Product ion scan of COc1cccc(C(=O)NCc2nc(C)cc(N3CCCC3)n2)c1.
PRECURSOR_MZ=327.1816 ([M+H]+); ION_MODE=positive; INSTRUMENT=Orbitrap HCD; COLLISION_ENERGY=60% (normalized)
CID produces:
135.0436:1000 C8H7O2+ | 70.0647:815 C4H8N+ | 125.0593:379 | 107.0599:135 C6H7N2+ | 176.1180:105 C10H14N3+ | 107.0488:102 C7H7O+ | 77.0382:86 C6H5+ | 95.0487:77 C6H7O+ | 66.0334:44 | 92.0252:36 | 105.0442:27 C6H5N2+ | 309.1718:24 | 79.0538:24 C6H7+
